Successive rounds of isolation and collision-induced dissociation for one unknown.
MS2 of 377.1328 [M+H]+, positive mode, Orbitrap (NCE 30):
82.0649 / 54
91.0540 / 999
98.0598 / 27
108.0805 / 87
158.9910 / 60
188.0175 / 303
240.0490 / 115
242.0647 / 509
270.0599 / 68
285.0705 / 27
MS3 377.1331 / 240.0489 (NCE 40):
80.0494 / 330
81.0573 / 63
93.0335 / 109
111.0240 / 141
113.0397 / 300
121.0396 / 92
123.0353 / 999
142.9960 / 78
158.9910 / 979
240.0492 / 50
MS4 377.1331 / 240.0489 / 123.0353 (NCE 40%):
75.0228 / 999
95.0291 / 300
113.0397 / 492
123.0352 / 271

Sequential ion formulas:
C19H22FN2O3S+, minus C8H11NO gives C11H11FNO2S+, minus C8H2F gives C3H9NO2S+
Q: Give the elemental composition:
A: C19H21FN2O3S
Q: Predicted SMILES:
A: O=C(NCc1ccccc1)C1CCN(S(=O)(=O)c2ccccc2F)CC1
